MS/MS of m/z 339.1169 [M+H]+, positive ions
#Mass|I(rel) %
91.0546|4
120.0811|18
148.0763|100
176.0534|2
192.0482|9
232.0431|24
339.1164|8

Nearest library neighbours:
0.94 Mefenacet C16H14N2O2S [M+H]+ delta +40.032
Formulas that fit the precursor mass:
C19H18N2O2S (+2.1 ppm), C17H20FO4P (+3.8 ppm), C12H15FN8OS (+6.7 ppm), C16H14N6O3 (-9.2 ppm); 80 CHNOPSFCl formulas within 10 ppm
Best-fit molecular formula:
C19H18N2O2S
Top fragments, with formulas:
232.0431 C12H10NO2S+; 148.0763 C9H10NO+; 120.0811 C8H10N+
What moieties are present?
amide; benzene ring; thiazole
Annotated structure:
Cc1ccc(-c2csc(=O)n2CC(=O)N(C)c2ccccc2)cc1
Structure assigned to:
N-methyl-2-[4-(4-methylphenyl)-2-oxo-2,3-dihydro-1,3-thiazol-3-yl]-N-phenylacetamide
Instrument:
Bruker timsTOF Pro 2
CE:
20 eV
Collision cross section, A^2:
182.8
